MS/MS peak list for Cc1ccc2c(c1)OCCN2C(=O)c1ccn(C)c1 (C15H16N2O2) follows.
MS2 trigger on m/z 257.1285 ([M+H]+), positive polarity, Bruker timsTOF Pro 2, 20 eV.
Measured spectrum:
tall (> 30 %) at m/z 108.0445 [C6H6NO+] / 148.0759 [C9H10NO+] / 257.1286 [C15H17N2O2+].
medium (5–30 %) at m/z 176.0709 [C10H10NO2+].
CCS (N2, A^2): 156.6
